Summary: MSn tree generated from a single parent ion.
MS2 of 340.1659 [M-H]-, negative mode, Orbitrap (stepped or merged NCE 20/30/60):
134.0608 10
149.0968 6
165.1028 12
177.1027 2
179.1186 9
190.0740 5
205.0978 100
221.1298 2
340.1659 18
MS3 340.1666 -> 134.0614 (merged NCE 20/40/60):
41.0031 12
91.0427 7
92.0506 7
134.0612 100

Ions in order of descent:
C19H22N3O3- -(C11H14N2O2)-> C8H8NO-
{"formula": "C19H23N3O3", "smiles": "c1(=O)cc(C(C)(C)C)nc(C)n1CC(=O)Nc1cccc(C(C)=O)c1"}
